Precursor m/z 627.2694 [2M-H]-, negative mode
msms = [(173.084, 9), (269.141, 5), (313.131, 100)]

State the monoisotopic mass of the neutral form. 314.1379. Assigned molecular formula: C16H18N4O3. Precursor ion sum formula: C32H35N8O6-. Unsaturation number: 10. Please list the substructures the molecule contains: carboxylic acid; amide; benzene ring. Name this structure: rac-(1R,3S)-3-{[4-(3-methyl-1H-1,2,4-triazol-5-yl)phenyl]carbamoyl}cyclopentane-1-carboxylic acid. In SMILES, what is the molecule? Cc1n[nH]c(-c2ccc(NC(=O)C3CCC(C(=O)O)C3)cc2)n1. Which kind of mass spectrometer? Bruker timsTOF Pro 2. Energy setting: 40 eV. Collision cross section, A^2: 252.4.
